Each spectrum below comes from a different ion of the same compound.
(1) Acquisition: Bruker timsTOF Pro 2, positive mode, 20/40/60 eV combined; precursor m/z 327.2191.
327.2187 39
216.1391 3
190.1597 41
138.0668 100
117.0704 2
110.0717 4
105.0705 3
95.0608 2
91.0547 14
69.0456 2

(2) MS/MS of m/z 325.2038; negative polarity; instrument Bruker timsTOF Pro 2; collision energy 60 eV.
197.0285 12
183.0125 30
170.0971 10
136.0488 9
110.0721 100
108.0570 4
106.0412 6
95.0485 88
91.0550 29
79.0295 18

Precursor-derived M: 326.2118 from 327.2191 as [M+H]+; 326.2111 from 325.2038 as [M-H]-.
- Which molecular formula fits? C19H26N4O
- Assign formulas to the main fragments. from the [M-H]- precursor, 170.0971 C12H12N-; 110.0721 C5H8N3-; 95.0485 C6H7O-; 91.0550 C7H7-; 79.0295 C4H3N2-
- Report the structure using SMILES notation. Cc1cnn(C)c1NC(=O)N1CCC(C)(C)C(c2ccccc2)C1
